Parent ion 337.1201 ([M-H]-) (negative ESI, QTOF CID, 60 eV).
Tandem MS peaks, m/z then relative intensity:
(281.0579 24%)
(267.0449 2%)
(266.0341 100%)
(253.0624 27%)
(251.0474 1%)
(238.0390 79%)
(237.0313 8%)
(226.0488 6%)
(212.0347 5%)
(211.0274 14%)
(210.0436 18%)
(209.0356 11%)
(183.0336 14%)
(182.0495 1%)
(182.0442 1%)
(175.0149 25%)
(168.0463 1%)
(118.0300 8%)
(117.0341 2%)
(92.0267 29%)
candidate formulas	C19H18N2O4 (+2.1 ppm), C11H22F4N2O3S (-4.0 ppm), C17H15FN6O (-5.2 ppm), C20H19FN2S (+6.1 ppm), C11H23Cl2F3N4 (+6.5 ppm); 69 CHNOPSFCl formulas within 10 ppm
formula	C19H18N2O4
fragments	266.0341 C14H6N2O4-; 238.0390 C13H6N2O3-; 92.0267 C6H4O-
groups	amide, benzene ring
smiles	Cn1c(=O)oc2cc(NC(=O)c3ccc(OCC4CC4)cc3)ccc21
